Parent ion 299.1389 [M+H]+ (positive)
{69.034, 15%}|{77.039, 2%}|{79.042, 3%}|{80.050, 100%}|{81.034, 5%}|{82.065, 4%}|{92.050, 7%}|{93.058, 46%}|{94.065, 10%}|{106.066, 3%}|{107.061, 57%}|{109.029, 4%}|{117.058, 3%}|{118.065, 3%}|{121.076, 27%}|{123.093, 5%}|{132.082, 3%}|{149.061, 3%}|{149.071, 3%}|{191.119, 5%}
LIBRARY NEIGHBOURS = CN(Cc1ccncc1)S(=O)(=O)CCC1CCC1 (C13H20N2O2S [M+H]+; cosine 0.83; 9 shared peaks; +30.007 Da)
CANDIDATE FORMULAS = C17H18N2O3 (-0.4 ppm), C9H20ClFN6O2 (-1.4 ppm), C13H22F3O2P (+2.3 ppm), C10H18N8OS (-2.7 ppm), C17H21ClF2 (+5.5 ppm); 34 CHNOPSFCl formulas within 10 ppm
FORMULA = C17H18N2O3
FRAGMENTS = 107.061 C6H7N2+, 93.058 C6H7N+, 80.050 C5H6N+
NAME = N,3-dimethyl-N-[(pyridin-4-yl)methyl]-2,3-dihydro-1,4-benzodioxine-2-carboxamide
SMILES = CC1Oc2ccccc2OC1C(=O)N(C)Cc1ccncc1
INSTRUMENT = Bruker timsTOF Pro 2
COLLISION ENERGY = 60 eV
CCS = 165.8
